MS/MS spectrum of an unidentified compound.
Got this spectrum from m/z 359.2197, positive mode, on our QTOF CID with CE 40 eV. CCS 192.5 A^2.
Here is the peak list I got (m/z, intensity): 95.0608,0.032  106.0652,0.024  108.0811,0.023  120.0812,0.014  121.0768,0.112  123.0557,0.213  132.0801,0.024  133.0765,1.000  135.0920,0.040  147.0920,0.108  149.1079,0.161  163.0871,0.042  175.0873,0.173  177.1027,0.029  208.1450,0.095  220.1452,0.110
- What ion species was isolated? [M+H]+
- Give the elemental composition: C18H26N6O2
- Any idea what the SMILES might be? CCN1C(=O)CCC(CNC(=O)c2cc(C)n(C)n2)C1c1cnn(C)c1
